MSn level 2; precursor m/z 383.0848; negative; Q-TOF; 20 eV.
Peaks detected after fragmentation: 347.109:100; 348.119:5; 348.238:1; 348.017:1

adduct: [M+Cl]-
candidate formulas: C17H18ClFN4O (+0.2 ppm), C9H22ClFN6O3S (+2.1 ppm), C9H24N4O6S2 (+4.8 ppm), C19H18F2O4 (-5.5 ppm), C11H20ClF3N4O3 (-6.3 ppm); 95 CHNOPSFCl formulas within 10 ppm
formula: C17H18ClFN4O
fragments: 348.119 C17H18ClFN4O-; 347.109 C17H17ClFN4O-
smiles: O=C(c1ccc(F)c(Cl)c1)N1CCCC(c2n[nH]c(C3CC3)n2)C1
name: 1-(3-chloro-4-fluorobenzoyl)-3-(5-cyclopropyl-1H-1,2,4-triazol-3-yl)piperidine
